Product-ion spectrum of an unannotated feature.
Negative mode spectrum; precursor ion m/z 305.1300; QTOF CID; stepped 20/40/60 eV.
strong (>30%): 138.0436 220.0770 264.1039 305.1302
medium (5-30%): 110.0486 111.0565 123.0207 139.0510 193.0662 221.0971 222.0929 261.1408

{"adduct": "[M-H]-", "precursor_ion": "C19H17N2O2-", "fragments": "261.1408 C18H17N2-, 139.0510 C6H7N2O2-, 138.0436 C6H6N2O2-, 123.0207 C5H3N2O2-, 110.0486 C5H6N2O-", "formula": "C19H18N2O2", "rdbe": "12", "groups": "amide; benzene ring", "smiles": "Cc1noc(C)c1NC(=O)C1CC1c1cccc2ccccc12"}
